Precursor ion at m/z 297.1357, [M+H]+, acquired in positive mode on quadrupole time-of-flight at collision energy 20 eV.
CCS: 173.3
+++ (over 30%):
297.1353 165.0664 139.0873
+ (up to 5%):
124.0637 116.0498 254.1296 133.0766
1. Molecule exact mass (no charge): 296.1273
2. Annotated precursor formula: C16H17N4O2+
3. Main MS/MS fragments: 165.0664 C8H9N2O2+; 139.0873 C7H11N2O+; 124.0637 C6H8N2O+
4. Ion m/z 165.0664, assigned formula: C8H9N2O2+
5. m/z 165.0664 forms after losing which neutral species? C8H8N2
6. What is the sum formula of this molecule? C16H16N4O2
7. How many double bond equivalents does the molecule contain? 11
8. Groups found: methoxy; nitrile; urea; benzene ring; pyridine
9. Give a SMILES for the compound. COc1ccc(C)nc1NC(=O)NCc1cccc(C#N)c1
10. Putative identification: 1-[(3-cyanophenyl)methyl]-3-(3-methoxy-6-methylpyridin-2-yl)urea
